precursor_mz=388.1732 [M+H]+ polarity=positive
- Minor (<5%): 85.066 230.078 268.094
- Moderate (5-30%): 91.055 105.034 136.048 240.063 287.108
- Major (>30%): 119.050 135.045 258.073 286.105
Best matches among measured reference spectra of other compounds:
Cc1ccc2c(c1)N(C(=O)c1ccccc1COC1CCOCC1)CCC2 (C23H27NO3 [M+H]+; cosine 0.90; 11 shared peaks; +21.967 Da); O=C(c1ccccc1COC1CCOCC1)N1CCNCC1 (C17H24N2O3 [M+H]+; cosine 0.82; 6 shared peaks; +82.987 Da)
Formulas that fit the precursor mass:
C16H31ClFNO4S (+3.3 ppm), C22H23F2NO3 (+3.4 ppm), C12H24ClF6N5 (+9.0 ppm); 86 CHNOPSFCl formulas within 10 ppm
What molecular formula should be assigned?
C22H23F2NO3
Lost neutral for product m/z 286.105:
C5H10O2
Which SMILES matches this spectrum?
C1Cc2cc(F)c(F)cc2N(C(=O)c2ccccc2COC2CCOCC2)C1
Instrument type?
Bruker timsTOF Pro 2
Which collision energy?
40 eV
Collision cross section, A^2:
189.2
